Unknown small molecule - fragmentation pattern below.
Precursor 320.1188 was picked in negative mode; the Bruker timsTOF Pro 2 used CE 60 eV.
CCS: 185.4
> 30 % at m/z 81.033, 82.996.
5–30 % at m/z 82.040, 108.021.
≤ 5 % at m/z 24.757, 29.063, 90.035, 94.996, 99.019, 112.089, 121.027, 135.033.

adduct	[M-H]-
formula	C14H19N5O2S
groups	amide; tertiary amine; thiophene; pyrazole
smiles	CN(C)CCn1ccc(NC(=O)CNC(=O)c2cccs2)n1
